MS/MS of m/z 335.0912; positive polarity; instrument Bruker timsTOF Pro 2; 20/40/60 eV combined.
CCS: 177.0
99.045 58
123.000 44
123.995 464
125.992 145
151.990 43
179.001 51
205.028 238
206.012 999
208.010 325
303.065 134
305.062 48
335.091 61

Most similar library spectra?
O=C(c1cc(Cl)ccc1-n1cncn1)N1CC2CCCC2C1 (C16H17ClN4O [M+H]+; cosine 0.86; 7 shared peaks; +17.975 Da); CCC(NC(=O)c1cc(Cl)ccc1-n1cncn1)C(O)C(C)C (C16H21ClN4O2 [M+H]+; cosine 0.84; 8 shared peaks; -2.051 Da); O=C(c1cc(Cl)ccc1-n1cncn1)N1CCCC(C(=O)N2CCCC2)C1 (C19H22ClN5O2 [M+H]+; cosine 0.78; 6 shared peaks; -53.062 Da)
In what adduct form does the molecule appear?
[M+H]+
Formula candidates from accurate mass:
C15H15ClN4O3 (+2.0 ppm), C10H20FO9P (+3.1 ppm), C16H15F5S (+7.4 ppm); 96 CHNOPSFCl formulas within 10 ppm
What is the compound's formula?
C15H15ClN4O3
In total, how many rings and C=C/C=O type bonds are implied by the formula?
10
Canonical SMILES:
COC(=O)C1(CNC(=O)c2cc(Cl)ccc2-n2cncn2)CC1
